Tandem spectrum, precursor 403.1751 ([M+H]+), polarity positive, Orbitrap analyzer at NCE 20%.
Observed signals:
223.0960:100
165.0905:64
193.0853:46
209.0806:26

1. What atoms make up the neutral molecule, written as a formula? C22H26O7
2. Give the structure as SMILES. COc1cc(C(=O)COCC(=O)c2cc(OC)c(C)cc2OC)c(OC)cc1C
